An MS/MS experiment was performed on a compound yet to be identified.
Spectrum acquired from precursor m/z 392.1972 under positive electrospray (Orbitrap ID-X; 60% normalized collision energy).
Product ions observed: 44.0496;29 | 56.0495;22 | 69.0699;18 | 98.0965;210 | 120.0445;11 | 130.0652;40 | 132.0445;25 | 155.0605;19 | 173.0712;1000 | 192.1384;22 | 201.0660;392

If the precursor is [M+H]+, then M = 392.1972 - 1.0073 = 391.1899 Da.
Candidate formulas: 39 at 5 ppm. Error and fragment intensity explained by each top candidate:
C23H25N3O3 +0.8 ppm, 100%
C20H26FN3O4 -2.1 ppm, 100%
C18H26ClN7O +3.0 ppm, 100%
Candidate C23H25N3O3 preferred (+0.8 ppm, RDBE 13); candidates such as C20H26FN3O4 achieve the same coverage only with more heteroatom kinds.
Top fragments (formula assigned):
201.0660 C11H9N2O2+, loss of C12H17NO
173.0712 C10H9N2O+, loss of C13H17NO2
98.0965 C6H12N+, loss of C17H14N2O3
Matched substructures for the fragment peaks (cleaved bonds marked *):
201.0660 *C(=O)CCc1nc2ccccc2c(=O)[nH]1
173.0712 *CCc1nc2ccccc2c(=O)[nH]1
98.0965 *CC1CCN(*)CC1
Annotation: O=C(CCc1nc2ccccc2c(=O)[nH]1)N1CCC(COc2ccccc2)CC1, C23H25N3O3
